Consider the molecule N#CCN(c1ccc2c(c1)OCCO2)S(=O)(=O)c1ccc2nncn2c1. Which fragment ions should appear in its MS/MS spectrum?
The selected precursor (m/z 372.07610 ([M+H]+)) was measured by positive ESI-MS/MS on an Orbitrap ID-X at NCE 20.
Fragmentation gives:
m/z	Relative
119.04793	3
184.01750	47
190.07362	37
332.05750	2
372.07578	100
